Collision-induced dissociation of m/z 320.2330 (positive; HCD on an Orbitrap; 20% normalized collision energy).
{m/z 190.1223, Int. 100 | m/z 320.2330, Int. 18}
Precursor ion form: [M+H]+
Mass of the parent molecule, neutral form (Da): 319.2260
Neutral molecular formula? C18H29N3O2
Functional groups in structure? alcohol, methoxy, tertiary amine, aniline nitrogen, benzene ring, piperazine
SMILES: COc1c(N)ccc2c1CCCC(N1CCN(CCO)CC1)C2
